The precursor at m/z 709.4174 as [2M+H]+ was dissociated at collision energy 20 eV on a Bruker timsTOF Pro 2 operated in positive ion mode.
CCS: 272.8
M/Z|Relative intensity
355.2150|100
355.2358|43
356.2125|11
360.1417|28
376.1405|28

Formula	C20H26N4O2
